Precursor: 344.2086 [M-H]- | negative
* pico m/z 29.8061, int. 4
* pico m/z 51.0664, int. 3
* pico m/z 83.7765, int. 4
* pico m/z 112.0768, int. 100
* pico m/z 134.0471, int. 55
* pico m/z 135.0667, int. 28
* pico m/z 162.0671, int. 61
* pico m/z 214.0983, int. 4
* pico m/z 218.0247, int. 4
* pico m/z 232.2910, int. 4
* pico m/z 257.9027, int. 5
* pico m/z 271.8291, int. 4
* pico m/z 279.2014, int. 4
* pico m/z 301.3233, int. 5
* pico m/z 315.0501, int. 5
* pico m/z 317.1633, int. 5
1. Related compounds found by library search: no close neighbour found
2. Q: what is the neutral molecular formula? C18H27N5O2
3. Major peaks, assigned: 214.0983 C12H12N3O-, 162.0671 C8H8N3O-, 135.0667 C6H7N4-, 112.0768 C6H10NO-
4. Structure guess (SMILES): O=C(Nc1cncnc1N1CCCC1)C1CCCN(C(=O)CCC)C1
5. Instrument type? Bruker timsTOF Pro 2
6. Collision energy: 60 eV
7. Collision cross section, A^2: 195.8
